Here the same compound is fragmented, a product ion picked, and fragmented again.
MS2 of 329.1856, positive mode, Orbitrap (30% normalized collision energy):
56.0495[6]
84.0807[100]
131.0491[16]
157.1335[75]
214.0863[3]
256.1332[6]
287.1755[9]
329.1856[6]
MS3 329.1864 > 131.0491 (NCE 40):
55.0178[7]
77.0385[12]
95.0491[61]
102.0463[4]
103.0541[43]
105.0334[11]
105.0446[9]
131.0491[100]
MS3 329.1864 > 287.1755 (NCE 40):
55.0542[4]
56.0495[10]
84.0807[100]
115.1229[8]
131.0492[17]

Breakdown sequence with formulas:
C19H25N2O3+ -(C10H18N2O2)-> C9H7O+
C19H25N2O3+ -(C2H2O)-> C17H23N2O2+
adduct	[M+H]+
formula	C19H24N2O3
smiles	CC(=O)N(C)C1CCN(C(=O)CCc2cc3ccccc3o2)CC1
